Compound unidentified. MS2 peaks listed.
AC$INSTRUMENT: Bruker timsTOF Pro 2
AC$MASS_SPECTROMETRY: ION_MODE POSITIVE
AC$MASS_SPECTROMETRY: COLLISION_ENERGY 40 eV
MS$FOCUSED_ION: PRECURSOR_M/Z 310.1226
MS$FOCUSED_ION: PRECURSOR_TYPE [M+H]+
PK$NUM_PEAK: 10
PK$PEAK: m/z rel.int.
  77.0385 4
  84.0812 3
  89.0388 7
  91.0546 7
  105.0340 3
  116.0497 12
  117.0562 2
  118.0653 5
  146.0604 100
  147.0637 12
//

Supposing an [M+H]+ ion, M works out to 310.1226 - 1.0073 = 309.1153 Da.
Accurate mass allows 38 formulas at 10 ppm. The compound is C14H19N3O3S (+2.0 ppm, 7 rings plus double bonds).
Peak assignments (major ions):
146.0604 C9H8NO+, loss of C5H12N2O2S
118.0653 C8H8N+, loss of C6H12N2O3S
116.0497 C8H6N+, loss of C6H14N2O3S
91.0546 C7H7+, loss of C7H13N3O3S; benzyl/tropylium
89.0388 C7H5+, loss of C7H15N3O3S
The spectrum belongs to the C14H19N3O3S compound COc1cc(CN2CCCC(S(N)(=O)=O)C2)ccc1C#N.
